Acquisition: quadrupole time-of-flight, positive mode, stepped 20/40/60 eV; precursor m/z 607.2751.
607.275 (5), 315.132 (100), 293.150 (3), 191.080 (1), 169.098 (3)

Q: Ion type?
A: [2M+Na]+
Q: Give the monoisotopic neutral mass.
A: 292.1423
Q: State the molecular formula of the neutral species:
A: C15H20N2O4
Q: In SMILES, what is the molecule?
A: CCN1CCN(CCOc2cccc(OC)c2)C(=O)C1=O
